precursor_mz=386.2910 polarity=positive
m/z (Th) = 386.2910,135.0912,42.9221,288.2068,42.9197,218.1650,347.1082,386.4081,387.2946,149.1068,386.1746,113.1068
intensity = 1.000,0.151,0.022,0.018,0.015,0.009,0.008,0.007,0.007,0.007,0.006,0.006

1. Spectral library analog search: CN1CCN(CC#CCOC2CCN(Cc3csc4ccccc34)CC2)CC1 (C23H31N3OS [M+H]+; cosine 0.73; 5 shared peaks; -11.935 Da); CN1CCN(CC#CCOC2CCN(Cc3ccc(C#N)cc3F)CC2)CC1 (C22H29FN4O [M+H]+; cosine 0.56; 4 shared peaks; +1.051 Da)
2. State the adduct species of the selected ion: [M+H]+
3. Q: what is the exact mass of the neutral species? 385.2842
4. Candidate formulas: C22H43NS2 (+0.1 ppm), C22H35N5O (-1.1 ppm), C14H37ClFN9 (-1.9 ppm), C17H35F4N5 (+2.2 ppm), C21H39NO5 (+2.3 ppm); 6 CHNOPSFCl formulas within 5 ppm
5. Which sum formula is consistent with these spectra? C22H35N5O
6. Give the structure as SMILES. CN1CCN(CC#CCOC2CCN(Cc3c4c(nn3C)CCC4)CC2)CC1
7. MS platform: Orbitrap ID-X
8. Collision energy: NCE 20
